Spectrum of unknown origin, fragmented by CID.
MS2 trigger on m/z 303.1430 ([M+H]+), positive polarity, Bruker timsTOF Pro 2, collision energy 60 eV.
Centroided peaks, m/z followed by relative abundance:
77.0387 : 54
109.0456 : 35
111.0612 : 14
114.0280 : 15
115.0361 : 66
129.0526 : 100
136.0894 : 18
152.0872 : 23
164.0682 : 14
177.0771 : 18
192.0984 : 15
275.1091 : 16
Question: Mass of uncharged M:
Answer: 302.1354
Question: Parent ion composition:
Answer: C13H18F3N4O+
Question: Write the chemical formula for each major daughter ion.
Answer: 192.0984 C9H13F3N+, 177.0771 C8H9N4O+, 164.0682 C7H9F3N+, 152.0872 C9H11FN+, 77.0387 C6H5+
Question: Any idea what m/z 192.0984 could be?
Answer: C9H13F3N+
Question: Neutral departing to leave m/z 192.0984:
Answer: C4H5N3O
Question: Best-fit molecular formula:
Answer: C13H17F3N4O
Question: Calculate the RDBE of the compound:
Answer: 6
Question: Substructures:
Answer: amide, piperidine, trifluoromethyl
Question: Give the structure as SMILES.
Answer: Cn1nncc1C(=O)N1CCC(C(F)(F)F)C2(CCC2)C1
